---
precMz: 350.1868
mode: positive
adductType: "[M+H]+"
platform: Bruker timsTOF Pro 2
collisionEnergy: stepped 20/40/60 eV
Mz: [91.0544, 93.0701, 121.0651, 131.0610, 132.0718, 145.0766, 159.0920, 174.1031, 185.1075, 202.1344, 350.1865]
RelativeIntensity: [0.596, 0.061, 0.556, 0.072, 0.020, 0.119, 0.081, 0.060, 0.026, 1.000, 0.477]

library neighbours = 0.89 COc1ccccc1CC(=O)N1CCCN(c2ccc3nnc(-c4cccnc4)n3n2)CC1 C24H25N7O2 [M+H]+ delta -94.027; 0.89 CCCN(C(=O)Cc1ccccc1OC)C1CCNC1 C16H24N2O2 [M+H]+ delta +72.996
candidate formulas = C21H23N3O2 (+1.4 ppm), C16H24ClN7 (+3.9 ppm), C13H27F4N3OS (-4.5 ppm), C18H24F5N (-9.6 ppm); 39 CHNOPSFCl formulas within 10 ppm
formula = C21H23N3O2
fragments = 202.1344 C12H16N3+; 174.1031 C10H12N3+; 159.0920 C10H11N2+; 145.0766 C9H9N2+; 131.0610 C8H7N2+; 121.0651 C8H9O+; 93.0701 C7H9+; 91.0544 C7H7+
diagnostic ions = 91.0544 = benzyl/tropylium
groups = amide, methoxy, aniline nitrogen, nitrile, benzene ring
smiles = C1CN(c2ccccc2C#N)CCCN1C(=O)Cc1ccccc1OC
